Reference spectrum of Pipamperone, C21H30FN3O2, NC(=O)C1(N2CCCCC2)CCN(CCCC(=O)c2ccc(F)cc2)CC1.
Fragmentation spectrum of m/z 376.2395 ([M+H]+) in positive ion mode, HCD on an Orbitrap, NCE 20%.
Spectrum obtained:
S (> 30 %):
291.150 [C16H20FN2O2+]	376.239 [C21H31FN3O2+]	165.071 [C10H10FO+]
M (5–30 %):
98.060 [C5H8NO+]	331.218 [C20H28FN2O+]
W (≤ 5 %):
262.123	194.097 [C11H13FNO+]
